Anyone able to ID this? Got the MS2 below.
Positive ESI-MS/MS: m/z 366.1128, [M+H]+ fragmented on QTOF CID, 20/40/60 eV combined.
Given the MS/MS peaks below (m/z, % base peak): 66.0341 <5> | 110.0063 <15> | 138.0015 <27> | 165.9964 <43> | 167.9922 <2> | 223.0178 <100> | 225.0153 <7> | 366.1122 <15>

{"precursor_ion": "C16H20N3O5S+", "formula": "C16H19N3O5S", "rdbe": "9", "groups": "ester; amide; methoxy; piperidine; thiophene; pyrimidine", "smiles": "Cn1c(=O)n(C)c(=O)c2cc(C(=O)N3CCC(C(=O)OC)CC3)sc21"}
